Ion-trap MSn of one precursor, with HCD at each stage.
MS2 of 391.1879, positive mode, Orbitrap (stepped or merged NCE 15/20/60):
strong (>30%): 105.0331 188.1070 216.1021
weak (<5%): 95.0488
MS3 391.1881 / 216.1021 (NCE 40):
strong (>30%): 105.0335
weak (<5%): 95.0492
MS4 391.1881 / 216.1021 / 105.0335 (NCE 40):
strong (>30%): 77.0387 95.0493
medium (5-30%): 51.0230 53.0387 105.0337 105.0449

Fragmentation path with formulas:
C21H23N6O2+, minus C8H9N5 gives C13H14NO2+, minus C6H9NO gives C7H5O+
Q: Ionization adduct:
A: [M+H]+
Q: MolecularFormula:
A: C21H22N6O2
Q: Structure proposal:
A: c1cccc(C(=O)N2CCCCC2C(=O)NCc2nnnn2-c2ccccc2)c1
